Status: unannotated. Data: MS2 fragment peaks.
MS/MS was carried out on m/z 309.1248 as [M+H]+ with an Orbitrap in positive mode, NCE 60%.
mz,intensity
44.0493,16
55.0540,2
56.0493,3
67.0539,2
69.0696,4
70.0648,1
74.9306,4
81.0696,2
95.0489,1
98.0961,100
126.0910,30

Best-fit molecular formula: C15H17FN2O4
Structure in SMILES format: O=C(CN1CCCCCC1=O)Nc1ccc(F)c(C(=O)O)c1
